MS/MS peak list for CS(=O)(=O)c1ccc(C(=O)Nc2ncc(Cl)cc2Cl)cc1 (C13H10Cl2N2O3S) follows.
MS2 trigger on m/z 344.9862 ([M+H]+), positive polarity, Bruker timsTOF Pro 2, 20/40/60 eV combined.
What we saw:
92.026:0.05 | 93.034:0.17 | 104.026:0.03 | 109.979:0.06 | 120.021:0.02 | 121.029:0.72 | 145.956:0.15 | 163.967:0.03 | 183.012:0.76 | 326.976:0.30 | 344.987:1.00
